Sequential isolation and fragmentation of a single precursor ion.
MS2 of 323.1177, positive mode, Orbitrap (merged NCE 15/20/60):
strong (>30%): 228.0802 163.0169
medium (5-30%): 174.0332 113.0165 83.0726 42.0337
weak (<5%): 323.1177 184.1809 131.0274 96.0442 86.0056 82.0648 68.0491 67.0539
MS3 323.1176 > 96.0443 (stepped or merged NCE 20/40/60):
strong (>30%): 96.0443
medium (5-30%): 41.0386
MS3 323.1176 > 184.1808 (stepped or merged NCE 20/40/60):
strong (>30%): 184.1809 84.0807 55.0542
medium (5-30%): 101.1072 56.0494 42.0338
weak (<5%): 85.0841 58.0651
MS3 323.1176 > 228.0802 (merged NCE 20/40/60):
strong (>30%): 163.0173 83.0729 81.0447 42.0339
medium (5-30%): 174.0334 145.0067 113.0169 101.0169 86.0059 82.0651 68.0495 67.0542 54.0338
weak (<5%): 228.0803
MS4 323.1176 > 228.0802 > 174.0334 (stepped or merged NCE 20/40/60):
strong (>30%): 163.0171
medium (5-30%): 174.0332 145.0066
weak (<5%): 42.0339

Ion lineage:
C14H19N4O3S+ -(C9H13N3O2S)-> C5H6NO+
C14H19N4O3S+ -(C5H5NO)-> C9H14N3O2S+ -(C4H6)-> C5H8N3O2S+
{"adduct": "[M+H]+", "formula": "C14H18N4O3S", "smiles": "Cn1cnc(S(=O)(=O)N2CCCC(Oc3ccncc3)C2)c1"}
